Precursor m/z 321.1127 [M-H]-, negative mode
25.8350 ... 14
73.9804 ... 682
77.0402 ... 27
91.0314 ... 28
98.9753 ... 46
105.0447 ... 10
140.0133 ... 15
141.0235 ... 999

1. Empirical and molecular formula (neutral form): C15H19ClN4O2
2. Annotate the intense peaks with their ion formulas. 141.0235 C6H6ClN2-, 98.9753 C3ClN2-
3. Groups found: amide, lactam, pyrazole, aryl chloride
4. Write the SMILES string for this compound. O=C1CCC(NC(=O)c2[nH]nc(C3CC3)c2Cl)C(C2CC2)N1
5. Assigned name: 4-chloro-3-cyclopropyl-N-[(2S,3R)-2-cyclopropyl-6-oxopiperidin-3-yl]-1H-pyrazole-5-carboxamide
6. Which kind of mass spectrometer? Bruker timsTOF Pro 2
7. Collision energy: 60 eV
8. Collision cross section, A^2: 180.4
